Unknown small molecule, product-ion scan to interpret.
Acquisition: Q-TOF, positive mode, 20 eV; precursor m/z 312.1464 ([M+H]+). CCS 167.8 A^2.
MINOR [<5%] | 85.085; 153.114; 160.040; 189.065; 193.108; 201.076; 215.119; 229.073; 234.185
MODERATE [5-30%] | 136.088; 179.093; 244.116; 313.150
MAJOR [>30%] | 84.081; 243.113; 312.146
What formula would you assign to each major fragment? 243.113 C14H15N2O2+, 229.073 C11H9N4O2+, 193.108 C9H13N4O+, 179.093 C8H11N4O+, 160.040 C9H6NO2+, 153.114 C7H13N4+, 136.088 C7H10N3+, 84.081 C5H10N+
What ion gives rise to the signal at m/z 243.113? C14H15N2O2+
Best-fit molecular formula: C16H17N5O2
What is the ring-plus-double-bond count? 11
Functional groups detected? amide, nitrile, benzene ring, piperidine
Structure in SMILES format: N#Cc1ccccc1OCC(=O)N1CCCCC1c1nc[nH]n1
Name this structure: 2-{2-oxo-2-[2-(1H-1,2,4-triazol-3-yl)piperidin-1-yl]ethoxy}benzonitrile
